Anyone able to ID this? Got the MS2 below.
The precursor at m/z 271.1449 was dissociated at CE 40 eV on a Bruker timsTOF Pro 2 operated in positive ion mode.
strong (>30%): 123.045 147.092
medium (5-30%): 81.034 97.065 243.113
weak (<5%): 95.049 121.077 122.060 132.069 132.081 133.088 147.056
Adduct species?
[M+H]+
What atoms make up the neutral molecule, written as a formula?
C16H18N2O2
Candidate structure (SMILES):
Cc1cc(C(=O)Nc2ccc3c(c2)CCCN3)c(C)o1
Compound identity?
2,5-dimethyl-N-(1,2,3,4-tetrahydroquinolin-6-yl)furan-3-carboxamide
